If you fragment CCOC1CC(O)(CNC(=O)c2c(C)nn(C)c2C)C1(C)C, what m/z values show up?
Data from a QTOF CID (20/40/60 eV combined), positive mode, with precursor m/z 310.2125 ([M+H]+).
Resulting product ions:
large (over 30%) | 137.071 [C7H9N2O+] 310.213 [C16H28N3O3+]
medium (5 to 30%) | 111.092 [C6H11N2+]
small (up to 5%) | 110.084 [C6H10N2+] 154.097 [C7H12N3O+] 210.124 [C10H16N3O2+]
